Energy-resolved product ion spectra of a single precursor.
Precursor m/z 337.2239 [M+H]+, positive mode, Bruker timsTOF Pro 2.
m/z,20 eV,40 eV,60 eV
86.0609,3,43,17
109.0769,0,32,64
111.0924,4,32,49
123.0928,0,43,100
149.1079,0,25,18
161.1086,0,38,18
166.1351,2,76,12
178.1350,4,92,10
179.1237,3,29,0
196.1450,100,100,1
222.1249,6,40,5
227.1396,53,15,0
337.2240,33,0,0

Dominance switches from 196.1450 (C10H18N3O+) to 123.0928 (C7H11N2+) across the collision energy range.
FRAGMENTS	227.1396 C11H19N2O3+, 222.1249 C11H16N3O2+, 196.1450 C10H18N3O+, 178.1350 C10H16N3+, 166.1351 C9H16N3+, 161.1086 C10H13N2+, 149.1079 C9H13N2+, 123.0928 C7H11N2+
FORMULA	C17H28N4O3
SMILES	C1CC(NC(=O)NC(C)C2CCOC2)C(c2c(C)nn(C)c2C)O1
